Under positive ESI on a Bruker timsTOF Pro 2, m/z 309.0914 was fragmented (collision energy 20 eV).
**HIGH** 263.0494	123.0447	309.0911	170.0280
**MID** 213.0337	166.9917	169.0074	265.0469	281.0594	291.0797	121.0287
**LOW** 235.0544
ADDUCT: [M+H]+
NEUTRAL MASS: 308.0831
PRECURSOR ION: C14H17N2O4S+
FRAGMENTS: 263.0494 C12H11N2O3S+; 213.0337 C8H9N2O3S+; 170.0280 C7H8NO2S+; 166.9917 C6H3N2O2S+; 123.0447 C7H7O2+
NEUTRAL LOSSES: C2H6O (ethanol) to 263.0494
FORMULA: C14H16N2O4S
RDBE: 8
GROUPS: ester, amide, furan, thiazole
SMILES: CCOC(=O)c1csc(CNC(=O)c2ccc(CC)o2)n1
